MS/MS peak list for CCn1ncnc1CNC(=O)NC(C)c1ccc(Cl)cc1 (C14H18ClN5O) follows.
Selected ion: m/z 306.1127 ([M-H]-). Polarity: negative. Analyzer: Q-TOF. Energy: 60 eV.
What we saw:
m/z,rel_int,assignment
68.0255,684,C2H2N3-
69.0457,436,C3H5N2-
81.0332,388,
97.0516,999,C3H5N4-
120.0318,250,C4H2N5-
